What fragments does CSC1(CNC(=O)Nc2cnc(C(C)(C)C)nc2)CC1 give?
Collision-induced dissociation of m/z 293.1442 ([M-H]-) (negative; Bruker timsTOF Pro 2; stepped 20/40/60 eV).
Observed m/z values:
134.0730  9
135.0809  14
150.1043  100
293.1451  11
CCS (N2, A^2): 179.7
